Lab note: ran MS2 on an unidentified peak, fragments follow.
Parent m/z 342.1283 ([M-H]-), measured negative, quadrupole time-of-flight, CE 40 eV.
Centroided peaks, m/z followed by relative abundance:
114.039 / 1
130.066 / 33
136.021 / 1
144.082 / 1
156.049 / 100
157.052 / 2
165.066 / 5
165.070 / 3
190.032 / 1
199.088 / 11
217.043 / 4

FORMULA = C18H21N3O2S
SMILES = Cn1c(C(=O)N2CSCC2C(=O)NCC2CC2)cc2ccccc21
